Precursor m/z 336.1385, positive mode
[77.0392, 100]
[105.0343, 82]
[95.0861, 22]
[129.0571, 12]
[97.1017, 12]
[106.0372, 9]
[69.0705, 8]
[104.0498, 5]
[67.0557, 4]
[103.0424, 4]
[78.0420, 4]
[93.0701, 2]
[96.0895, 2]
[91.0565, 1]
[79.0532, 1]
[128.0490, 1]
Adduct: [M+H]+
Formula: C16H21N3O3S
Fragments: 97.1017 C7H13+, 95.0861 C7H11+, 77.0392 C6H5+, 69.0705 C5H9+, 67.0557 C5H7+
Diagnostic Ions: 77.0392 = phenyl
Rdbe: 8
Smiles: O=S(=O)(CC1CCCCC1)NCc1noc(-c2ccccc2)n1
Instrument: Bruker timsTOF Pro 2
Collision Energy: 60 eV
Ccs: 182.5
